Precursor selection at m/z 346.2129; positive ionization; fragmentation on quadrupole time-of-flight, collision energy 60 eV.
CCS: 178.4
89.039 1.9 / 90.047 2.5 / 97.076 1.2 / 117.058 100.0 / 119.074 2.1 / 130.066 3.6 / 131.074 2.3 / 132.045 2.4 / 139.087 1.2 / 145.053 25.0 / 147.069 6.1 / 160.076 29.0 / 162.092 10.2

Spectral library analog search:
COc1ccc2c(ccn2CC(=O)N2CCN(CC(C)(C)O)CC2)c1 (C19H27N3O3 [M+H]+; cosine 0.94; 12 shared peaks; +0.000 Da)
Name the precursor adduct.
[M+H]+
Monoisotopic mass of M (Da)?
345.2052
Possible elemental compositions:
C19H27N3O3 (+1.1 ppm), C14H30F3N3OS (-1.6 ppm), C13H29F2N3O5 (-5.5 ppm), C11H28FN5O6 (+9.4 ppm); 26 CHNOPSFCl formulas within 10 ppm
Q: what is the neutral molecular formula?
C19H27N3O3
State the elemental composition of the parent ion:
C19H28N3O3+
Fragment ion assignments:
162.092 C10H12NO+, 160.076 C10H10NO+, 147.069 C9H9NO+, 145.053 C9H7NO+, 117.058 C8H7N+
Detected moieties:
amide; alcohol; methoxy; tertiary amine; benzene ring; indole; piperazine
Tentative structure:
CCC(O)CN1CCN(C(=O)Cn2ccc3cc(OC)ccc32)CC1
